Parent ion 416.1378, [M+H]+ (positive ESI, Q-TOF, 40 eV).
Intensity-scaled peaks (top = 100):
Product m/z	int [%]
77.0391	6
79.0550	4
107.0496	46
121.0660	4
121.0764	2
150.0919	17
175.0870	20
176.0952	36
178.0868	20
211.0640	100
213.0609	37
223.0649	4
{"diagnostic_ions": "77.0391 = phenyl", "formula": "C21H22ClN3O4", "rdbe": "12", "smiles": "CC(NC(=O)COc1ccccc1)C(=O)Nc1ccc(N2CCCC2=O)c(Cl)c1"}
